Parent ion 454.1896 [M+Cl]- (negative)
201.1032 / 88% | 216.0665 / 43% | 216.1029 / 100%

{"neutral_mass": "419.2209", "formula": "C25H29N3O3", "groups": "amide, lactam, benzene ring", "smiles": "CC(C)c1ccc(NC(=O)C2CC(=O)N(c3cccc(NC(=O)C4CCC4)c3)C2)cc1", "name": "1-(3-CYCLOBUTANEAMIDOPHENYL)-5-OXO-N-[4-(PROPAN-2-YL)PHENYL]PYRROLIDINE-3-CARBOXAMIDE", "instrument": "Orbitrap ID-X", "collision_energy": "NCE 30"}
